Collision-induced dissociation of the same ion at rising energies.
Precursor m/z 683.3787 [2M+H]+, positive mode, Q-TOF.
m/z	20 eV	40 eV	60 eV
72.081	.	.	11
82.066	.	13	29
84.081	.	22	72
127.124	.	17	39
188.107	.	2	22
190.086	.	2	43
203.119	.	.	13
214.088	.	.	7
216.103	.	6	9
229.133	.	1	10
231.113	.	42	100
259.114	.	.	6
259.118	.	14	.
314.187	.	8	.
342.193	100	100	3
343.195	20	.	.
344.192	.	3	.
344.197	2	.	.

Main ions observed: 342.193 C18H24N5O2+; 259.118 C13H15N4O2+; 84.081 C5H10N+; 82.066 C5H8N+; 72.081 C4H10N+. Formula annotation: C18H23N5O2. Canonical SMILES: Cc1c(C(=O)Nc2ccc3c(c2)CCCO3)nnn1C1CCNCC1.
